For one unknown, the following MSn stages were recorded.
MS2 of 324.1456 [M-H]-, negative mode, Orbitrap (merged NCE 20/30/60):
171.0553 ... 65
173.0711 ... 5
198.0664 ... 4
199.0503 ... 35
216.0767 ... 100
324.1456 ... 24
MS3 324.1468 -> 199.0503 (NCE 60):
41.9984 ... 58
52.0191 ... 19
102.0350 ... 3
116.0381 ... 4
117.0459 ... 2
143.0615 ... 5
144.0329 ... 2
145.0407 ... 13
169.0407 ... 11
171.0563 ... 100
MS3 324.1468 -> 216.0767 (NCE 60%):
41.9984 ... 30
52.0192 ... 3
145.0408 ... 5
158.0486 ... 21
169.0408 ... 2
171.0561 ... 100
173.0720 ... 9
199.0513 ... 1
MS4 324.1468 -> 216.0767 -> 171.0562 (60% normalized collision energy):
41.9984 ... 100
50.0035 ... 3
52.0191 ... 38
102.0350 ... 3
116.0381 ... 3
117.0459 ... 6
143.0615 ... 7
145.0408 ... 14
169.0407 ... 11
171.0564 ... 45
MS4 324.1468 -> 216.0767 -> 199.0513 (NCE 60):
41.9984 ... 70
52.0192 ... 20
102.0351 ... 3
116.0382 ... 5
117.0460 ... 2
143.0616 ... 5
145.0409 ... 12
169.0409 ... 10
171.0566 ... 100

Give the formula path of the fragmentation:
C17H18N5O2- -(C6H11N3)-> C11H7N2O2-
C17H18N5O2- -(C6H8N2)-> C11H10N3O2- -(CH3NO)-> C10H7N2O-
C17H18N5O2- -(C6H8N2)-> C11H10N3O2- -(H3N)-> C11H7N2O2-
Question: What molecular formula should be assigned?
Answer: C17H19N5O2
Question: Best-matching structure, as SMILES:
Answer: N(Cc1c(C)n[nH]c1C)C(=O)CCc1nc(=O)c2ccccc2[nH]1
